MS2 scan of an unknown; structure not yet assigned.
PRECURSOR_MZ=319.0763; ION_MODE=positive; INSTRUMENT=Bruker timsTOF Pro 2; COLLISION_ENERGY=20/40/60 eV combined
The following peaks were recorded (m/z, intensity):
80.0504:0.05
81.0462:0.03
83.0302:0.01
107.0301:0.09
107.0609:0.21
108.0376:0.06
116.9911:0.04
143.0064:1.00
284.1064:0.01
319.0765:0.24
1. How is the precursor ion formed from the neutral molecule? [M+H]+
2. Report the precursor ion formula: C15H13ClFN4O+
3. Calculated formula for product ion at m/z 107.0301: C7H4F+
4. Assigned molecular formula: C15H12ClFN4O
5. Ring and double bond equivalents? 11
6. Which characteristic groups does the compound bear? benzene ring, pyrazole, aryl fluoride, aryl chloride
7. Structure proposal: Fc1ccc(Cc2noc(C3(n4cccn4)CC3)n2)cc1Cl
